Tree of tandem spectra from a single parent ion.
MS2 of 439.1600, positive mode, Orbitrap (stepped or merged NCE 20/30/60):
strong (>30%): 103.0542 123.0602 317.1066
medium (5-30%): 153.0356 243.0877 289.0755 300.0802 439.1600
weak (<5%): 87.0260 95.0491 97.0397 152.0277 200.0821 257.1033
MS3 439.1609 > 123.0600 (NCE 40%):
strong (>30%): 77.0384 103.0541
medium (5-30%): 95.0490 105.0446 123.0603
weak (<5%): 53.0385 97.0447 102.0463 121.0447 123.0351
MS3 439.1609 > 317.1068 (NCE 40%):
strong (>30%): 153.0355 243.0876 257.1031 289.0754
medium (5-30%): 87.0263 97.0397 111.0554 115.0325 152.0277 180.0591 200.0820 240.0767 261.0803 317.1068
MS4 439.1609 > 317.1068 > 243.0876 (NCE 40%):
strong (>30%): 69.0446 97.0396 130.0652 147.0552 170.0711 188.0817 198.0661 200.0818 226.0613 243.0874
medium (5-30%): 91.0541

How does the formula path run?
C23H24FN4O2S+ -(C15H16N4O2S)-> C8H8F+
C23H24FN4O2S+ -(C8H7F)-> C15H17N4O2S+ -(C3H6S)-> C12H11N4O2+
adduct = [M+H]+
formula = C23H23FN4O2S
smiles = c1cc(C(=O)NC(C)c2ccc(F)cc2)ccc1Oc1nccnc1N1CCSCC1
